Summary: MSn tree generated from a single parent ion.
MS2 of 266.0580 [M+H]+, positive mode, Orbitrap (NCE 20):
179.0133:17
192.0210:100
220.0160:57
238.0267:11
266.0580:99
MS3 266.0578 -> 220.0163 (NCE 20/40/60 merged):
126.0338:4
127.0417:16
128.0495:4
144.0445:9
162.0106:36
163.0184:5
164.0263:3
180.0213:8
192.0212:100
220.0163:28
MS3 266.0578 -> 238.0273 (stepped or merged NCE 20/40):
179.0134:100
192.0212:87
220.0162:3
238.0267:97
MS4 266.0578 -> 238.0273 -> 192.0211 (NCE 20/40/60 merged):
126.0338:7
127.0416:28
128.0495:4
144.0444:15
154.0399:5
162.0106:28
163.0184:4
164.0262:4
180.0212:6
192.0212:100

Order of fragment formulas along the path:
C13H13ClNO3+ -(C2H6O)-> C11H7ClNO2+
C13H13ClNO3+ -(C2H4)-> C11H9ClNO3+ -(CH2O2)-> C10H7ClNO+
Q: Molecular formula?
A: C13H12ClNO3
Q: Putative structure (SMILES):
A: CCOC(=O)COc1ccc(Cl)c2cccnc12
